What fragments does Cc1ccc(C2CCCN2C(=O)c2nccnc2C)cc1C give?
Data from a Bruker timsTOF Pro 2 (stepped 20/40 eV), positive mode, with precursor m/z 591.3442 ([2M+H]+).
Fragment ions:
296.177 100 / 190.100 2 / 159.118 38 / 150.068 3
